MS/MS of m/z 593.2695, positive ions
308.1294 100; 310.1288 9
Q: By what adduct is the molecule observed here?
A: [2M+Na]+
Q: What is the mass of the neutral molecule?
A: 285.1399
Q: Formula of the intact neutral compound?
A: C14H23NO3S
Q: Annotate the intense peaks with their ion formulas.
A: 308.1294 C14H23NNaO3S+
Q: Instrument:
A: Bruker timsTOF Pro 2
Q: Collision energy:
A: stepped 20/40/60 eV
Q: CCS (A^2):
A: 258.8
